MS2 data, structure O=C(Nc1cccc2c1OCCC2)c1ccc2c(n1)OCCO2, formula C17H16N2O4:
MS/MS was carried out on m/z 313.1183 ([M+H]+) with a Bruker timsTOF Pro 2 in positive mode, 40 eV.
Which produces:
80.0128;4[C4H2NO+]  136.0398;100[C7H6NO2+]  164.0349;15[C8H6NO3+]  239.0820;5[C14H11N2O2+]  251.0810;2[C15H11N2O2+]  267.0771;5[C15H11N2O3+]  295.1080;8[C17H15N2O3+]
CCS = 171.1
